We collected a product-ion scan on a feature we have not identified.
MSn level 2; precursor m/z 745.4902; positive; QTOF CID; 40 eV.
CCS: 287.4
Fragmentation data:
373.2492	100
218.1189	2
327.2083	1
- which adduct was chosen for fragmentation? [2M+H]+
- Neutral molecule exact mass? 372.2413
- PRECURSOR_FORMULA: C44H65N4O6+
- Annotate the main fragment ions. 373.2492 C22H33N2O3+
- Label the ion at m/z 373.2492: C22H33N2O3+
- Formula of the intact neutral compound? C22H32N2O3
- Rings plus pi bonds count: 8
- Functional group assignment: amide, benzene ring, pyrrolidine
- Canonical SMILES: CCOC1CC2(CCN(C(=O)c3ccc(NC(=O)CC(C)C)c(C)c3)C2)C1
